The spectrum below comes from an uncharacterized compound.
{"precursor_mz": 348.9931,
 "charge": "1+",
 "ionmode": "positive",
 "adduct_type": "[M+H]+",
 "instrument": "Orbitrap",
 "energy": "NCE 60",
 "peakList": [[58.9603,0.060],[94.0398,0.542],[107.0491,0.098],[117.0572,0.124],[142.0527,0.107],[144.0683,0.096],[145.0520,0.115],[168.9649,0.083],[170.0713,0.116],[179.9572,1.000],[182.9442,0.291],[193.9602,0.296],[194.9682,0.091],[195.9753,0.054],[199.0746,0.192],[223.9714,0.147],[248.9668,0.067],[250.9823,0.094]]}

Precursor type [M+H]+; M(neutral) = 348.9931 - 1.0073 = 347.9858 Da.
The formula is C13H9BrN4O3 (+0.1 ppm, RDBE 11).
Explaining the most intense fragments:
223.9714 C9H7BrNO+, loss of C4H3N3O2
199.0746 C11H9N3O+, loss of C2HBrNO2
193.9602 C8H5BrN+, loss of C5H5N3O3
117.0572 C8H7N+, loss of C5H3BrN3O3
94.0398 C4H4N3+, loss of C9H6BrNO3
Assign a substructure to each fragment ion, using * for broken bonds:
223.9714 *c1ncc(-c2ccc(Br)cc2)o1
Identified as Azumolene (C13H9BrN4O3); SMILES: O=C1CN(N=Cc2ncc(-c3ccc(Br)cc3)o2)C(=O)N1
